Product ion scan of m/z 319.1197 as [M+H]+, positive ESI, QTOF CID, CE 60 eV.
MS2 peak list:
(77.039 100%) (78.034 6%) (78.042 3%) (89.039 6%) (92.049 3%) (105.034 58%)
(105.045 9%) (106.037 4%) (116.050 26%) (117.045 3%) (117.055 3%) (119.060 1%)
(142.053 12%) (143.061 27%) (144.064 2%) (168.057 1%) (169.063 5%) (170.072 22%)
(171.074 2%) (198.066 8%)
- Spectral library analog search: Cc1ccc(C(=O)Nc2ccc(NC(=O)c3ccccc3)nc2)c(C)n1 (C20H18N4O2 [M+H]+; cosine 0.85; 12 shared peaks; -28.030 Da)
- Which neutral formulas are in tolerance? C9H23ClN4O4S (-1.4 ppm), C18H14N4O2 (+2.4 ppm), C13H22F4S2 (+7.9 ppm), C11H19FN6S2 (+8.7 ppm); 59 CHNOPSFCl formulas within 10 ppm
- Provide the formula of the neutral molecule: C18H14N4O2
- Major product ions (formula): 170.072 C10H8N3+, 105.034 C7H5O+, 77.039 C6H5+
- Canonical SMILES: O=C(Nc1ccc(NC(=O)c2ccccc2)nc1)c1cccnc1
